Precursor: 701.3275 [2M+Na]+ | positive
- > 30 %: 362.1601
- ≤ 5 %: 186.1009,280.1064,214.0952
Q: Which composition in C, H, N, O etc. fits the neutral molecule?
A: C18H21N5O2
Q: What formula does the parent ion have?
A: C36H42N10NaO4+
Q: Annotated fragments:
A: 280.1064 C14H15N3NaO2+; 186.1009 C9H13N3Na+
Q: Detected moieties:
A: amide, lactam, tertiary amine, benzene ring, pyrrolidine, imidazole
Q: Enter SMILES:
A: Cn1ccnc1C1CCCN1CC(=O)N1CC(=O)Nc2ccccc21
Q: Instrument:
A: Bruker timsTOF Pro 2
Q: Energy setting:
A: 60 eV
Q: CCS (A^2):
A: 249.3
